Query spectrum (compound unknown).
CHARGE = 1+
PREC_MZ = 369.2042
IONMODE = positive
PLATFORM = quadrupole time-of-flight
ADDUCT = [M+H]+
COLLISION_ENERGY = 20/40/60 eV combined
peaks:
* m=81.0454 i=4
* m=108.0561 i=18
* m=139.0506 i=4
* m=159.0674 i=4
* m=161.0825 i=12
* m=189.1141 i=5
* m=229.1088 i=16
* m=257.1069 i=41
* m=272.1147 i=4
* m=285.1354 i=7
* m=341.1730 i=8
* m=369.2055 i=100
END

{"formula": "C19H24N6O2", "smiles": "c1cc(NC(=O)CCCc2nc(CCC)no2)cn2c(C3CCC3)nnc12"}
